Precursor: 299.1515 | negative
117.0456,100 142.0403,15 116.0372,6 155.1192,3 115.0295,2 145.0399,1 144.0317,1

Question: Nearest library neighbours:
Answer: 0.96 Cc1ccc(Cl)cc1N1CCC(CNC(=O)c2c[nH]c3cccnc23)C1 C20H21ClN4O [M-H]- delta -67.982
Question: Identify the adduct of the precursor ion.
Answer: [M-H]-
Question: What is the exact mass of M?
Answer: 300.1586
Question: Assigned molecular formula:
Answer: C16H20N4O2
Question: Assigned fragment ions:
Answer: 142.0403 C8H4N3-, 117.0456 C7H5N2-, 116.0372 C7H4N2-
Question: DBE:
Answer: 9
Question: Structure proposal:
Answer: CCC1(CC)CNC(=O)C1NC(=O)c1c[nH]c2ncccc12
Question: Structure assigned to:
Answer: N-(4,4-diethyl-2-oxopyrrolidin-3-yl)-1H-pyrrolo[2,3-b]pyridine-3-carboxamide
Question: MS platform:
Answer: Bruker timsTOF Pro 2
Question: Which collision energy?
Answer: 60 eV
Question: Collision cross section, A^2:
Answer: 177.2
